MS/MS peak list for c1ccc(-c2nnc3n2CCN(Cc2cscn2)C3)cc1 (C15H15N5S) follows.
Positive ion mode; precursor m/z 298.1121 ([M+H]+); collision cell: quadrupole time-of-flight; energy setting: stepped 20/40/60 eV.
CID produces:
Major	98.006 [C4H4NS+]	200.106 [C11H12N4+]	298.113 [C15H16N5S+]
Moderate	70.995	104.050	158.072 [C9H8N3+]	172.086 [C10H10N3+]	185.082 [C10H9N4+]	199.098 [C11H11N4+]
Minor	77.039 [C6H5+]	117.058	131.061	141.049 [C6H9N2S+]	145.066	146.071 [C8H8N3+]	255.070 [C13H11N4S+]
CCS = 166.9
